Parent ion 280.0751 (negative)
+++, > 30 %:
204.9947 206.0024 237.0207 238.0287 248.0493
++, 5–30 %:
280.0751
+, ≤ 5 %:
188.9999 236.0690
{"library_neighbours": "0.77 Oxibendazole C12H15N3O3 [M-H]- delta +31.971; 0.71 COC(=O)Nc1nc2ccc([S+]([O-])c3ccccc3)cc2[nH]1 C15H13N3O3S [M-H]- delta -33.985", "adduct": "[M-H]-", "neutral_mass": "281.0834", "candidate_formulas": "C11H17ClFNO4 (-2.3 ppm), C12H15N3O3S (-3.7 ppm), C10H9F2N7O (-4.6 ppm); 16 CHNOPSFCl formulas within 5 ppm", "formula": "C12H15N3O3S", "precursor_ion": "C12H14N3O3S-", "fragments": "248.0493 C11H10N3O2S-; 238.0287 C9H8N3O3S-; 237.0207 C9H7N3O3S-; 206.0024 C8H4N3O2S-; 204.9947 C8H3N3O2S-", "neutral_losses": "CH4O (methanol) to 248.0493; C3H6 (propene) to 238.0287", "class": "Organoheterocyclic compounds / Benzimidazoles", "smiles": "CCC[S+]([O-])c1ccc2nc(NC(=O)OC)[nH]c2c1", "name": "Ricobendazole", "reported_from": "Penicillium solitum", "instrument": "Orbitrap ID-X", "collision_energy": "NCE 20"}
